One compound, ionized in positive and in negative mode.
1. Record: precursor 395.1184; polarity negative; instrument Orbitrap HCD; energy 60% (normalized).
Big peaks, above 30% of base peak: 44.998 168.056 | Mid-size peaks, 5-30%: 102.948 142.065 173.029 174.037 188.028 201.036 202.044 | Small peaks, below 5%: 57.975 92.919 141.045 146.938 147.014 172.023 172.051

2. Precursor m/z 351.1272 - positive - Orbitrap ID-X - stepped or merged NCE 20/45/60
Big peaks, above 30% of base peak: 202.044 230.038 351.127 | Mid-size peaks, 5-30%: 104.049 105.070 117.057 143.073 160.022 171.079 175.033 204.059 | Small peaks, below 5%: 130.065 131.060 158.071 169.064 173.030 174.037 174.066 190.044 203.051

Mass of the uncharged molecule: 350.1202 from 395.1184 as [M+HCOO]-; 350.1199 from 351.1272 as [M+H]+.
Formula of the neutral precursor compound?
C19H18N4OS
Top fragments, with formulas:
from the [M+H]+ precursor, 230.038 C11H8N3OS+, 204.059 C10H10N3S+, 202.044 C10H8N3S+, 143.073 C10H9N+, 105.070 C8H9+
In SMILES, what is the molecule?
Cc1ccc(CNC(=O)CSc2ccc(-c3ccncc3)nn2)cc1
